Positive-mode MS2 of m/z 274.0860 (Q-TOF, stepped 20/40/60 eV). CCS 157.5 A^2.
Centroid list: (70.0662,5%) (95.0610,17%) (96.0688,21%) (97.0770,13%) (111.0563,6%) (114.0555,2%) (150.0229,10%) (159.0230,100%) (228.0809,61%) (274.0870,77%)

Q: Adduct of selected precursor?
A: [M+H]+
Q: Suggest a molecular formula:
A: C10H15N3O4S
Q: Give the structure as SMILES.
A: Cc1c(S(=O)(=O)N2CCCC2C(=O)O)cnn1C
